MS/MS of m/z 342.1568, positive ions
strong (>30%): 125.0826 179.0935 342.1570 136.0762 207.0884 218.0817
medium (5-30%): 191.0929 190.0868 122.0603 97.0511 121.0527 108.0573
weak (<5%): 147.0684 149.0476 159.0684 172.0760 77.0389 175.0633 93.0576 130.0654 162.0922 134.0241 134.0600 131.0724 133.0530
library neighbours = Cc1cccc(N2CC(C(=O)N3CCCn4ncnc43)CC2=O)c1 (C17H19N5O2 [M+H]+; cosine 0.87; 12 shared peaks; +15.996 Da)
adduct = [M+H]+
formula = C17H19N5O3
fragments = 218.0817 C12H12NO3+, 207.0884 C9H11N4O2+, 179.0935 C8H11N4O+, 136.0762 C8H10NO+, 125.0826 C5H9N4+
smiles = COc1ccc(N2CC(C(=O)N3CCCn4ncnc43)CC2=O)cc1
instrument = Bruker timsTOF Pro 2
collision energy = stepped 20/40/60 eV
ccs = 184.1
